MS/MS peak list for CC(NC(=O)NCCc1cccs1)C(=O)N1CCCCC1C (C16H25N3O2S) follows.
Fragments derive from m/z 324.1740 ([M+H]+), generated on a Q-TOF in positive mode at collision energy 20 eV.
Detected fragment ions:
Product m/z|Height [%]
100.1122|42
128.0533|2
171.1495|100
197.0748|11
197.1291|43
225.0696|16
